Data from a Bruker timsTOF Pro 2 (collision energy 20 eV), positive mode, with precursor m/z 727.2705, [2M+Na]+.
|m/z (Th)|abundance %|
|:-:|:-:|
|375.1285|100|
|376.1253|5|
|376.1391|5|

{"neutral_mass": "352.1399", "formula": "C18H19F3N2O2"}
